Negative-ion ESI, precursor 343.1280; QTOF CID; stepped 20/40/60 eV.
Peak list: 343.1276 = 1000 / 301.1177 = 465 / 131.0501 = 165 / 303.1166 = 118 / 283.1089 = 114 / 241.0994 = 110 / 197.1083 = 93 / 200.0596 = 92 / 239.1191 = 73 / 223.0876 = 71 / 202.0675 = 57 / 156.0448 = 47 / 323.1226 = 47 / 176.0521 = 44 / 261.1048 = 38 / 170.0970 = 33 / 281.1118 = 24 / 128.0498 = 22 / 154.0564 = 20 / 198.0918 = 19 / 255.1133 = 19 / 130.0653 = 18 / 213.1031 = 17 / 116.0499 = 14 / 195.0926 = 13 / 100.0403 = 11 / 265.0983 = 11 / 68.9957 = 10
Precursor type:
[M-H]-
What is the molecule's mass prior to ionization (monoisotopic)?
344.1348
What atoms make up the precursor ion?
C16H18F3N2O3-
MS2 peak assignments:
303.1166 C16H16FN2O3-; 301.1177 C14H16F3N2O2-; 283.1089 C16H15N2O3-; 239.1191 C15H15N2O-; 223.0876 C14H11N2O-; 202.0675 C12H9FNO-; 197.1083 C13H13N2-; 131.0501 C9H7O-
What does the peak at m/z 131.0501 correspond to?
C9H7O-
Which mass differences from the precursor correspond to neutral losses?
C2H2O (ketene) to 301.1177
Molecular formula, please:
C16H19F3N2O3
Q: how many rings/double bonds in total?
7
Predicted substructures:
amide; alcohol; benzene ring; pyrrolidine; trifluoromethyl
Which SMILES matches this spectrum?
CC(=O)N1CC(O)CC1C(=O)NC(c1cccc(C)c1)C(F)(F)F
